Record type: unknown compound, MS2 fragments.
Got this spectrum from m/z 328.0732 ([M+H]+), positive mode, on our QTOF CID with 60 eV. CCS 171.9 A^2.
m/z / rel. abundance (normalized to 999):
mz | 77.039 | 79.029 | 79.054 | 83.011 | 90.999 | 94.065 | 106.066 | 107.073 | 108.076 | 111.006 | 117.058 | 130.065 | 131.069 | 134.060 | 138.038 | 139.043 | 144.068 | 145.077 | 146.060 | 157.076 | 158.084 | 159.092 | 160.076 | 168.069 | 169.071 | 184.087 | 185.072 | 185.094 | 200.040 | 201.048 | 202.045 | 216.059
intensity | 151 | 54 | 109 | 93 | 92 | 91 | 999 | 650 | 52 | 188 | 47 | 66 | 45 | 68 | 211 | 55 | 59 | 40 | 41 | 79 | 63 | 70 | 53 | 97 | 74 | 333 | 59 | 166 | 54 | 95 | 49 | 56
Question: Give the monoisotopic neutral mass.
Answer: 327.0653
Question: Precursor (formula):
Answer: C14H13F3N3OS+
Question: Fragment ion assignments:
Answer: 111.006 C3H2F3O+, 107.073 C7H9N+, 106.066 C7H8N+
Question: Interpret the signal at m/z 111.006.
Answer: C3H2F3O+
Question: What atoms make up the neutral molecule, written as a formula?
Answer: C14H12F3N3OS
Question: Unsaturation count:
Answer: 9
Question: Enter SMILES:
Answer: Cc1cc(Sc2ncccn2)ccc1NC(=O)CC(F)(F)F
